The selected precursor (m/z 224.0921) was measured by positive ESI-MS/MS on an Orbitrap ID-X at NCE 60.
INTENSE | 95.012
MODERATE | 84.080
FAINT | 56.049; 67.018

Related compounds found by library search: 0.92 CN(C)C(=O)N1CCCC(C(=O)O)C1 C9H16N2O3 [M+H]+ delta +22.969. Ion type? [M+H]+. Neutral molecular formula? C11H13NO4. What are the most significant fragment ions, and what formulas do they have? 95.012 C5H3O2+; 84.080 C5H10N+. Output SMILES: O=C(O)C1CCCCN1C(=O)c1ccco1.
